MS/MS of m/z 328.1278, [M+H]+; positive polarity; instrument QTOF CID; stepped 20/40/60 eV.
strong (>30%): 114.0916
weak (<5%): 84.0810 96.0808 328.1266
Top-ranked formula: C15H16F3N3O2. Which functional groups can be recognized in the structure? alcohol; tertiary amine; benzene ring; piperidine; trifluoromethyl. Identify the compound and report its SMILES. OC1CCCN(Cc2nc(-c3ccc(C(F)(F)F)cc3)no2)C1. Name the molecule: 1-({3-[4-(trifluoromethyl)phenyl]-1,2,4-oxadiazol-5-yl}methyl)piperidin-3-ol.
